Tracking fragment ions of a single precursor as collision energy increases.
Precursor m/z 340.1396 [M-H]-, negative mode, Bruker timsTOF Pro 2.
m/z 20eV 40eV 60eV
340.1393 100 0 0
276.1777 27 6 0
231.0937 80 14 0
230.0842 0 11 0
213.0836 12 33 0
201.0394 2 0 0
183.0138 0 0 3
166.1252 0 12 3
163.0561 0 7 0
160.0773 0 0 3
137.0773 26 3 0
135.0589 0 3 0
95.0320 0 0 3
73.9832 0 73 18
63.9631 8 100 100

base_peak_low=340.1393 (C17H23FNO3S-); base_peak_high=63.9631 (O2S-)
Annotate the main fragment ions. 231.0937 C10H17NO3S-; 73.9832 C2H2OS-; 63.9631 O2S-
MolecularFormula: C17H24FNO3S
Enter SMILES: CC(C(=O)NCC1CCCCC1)S(=O)(=O)Cc1ccc(F)cc1
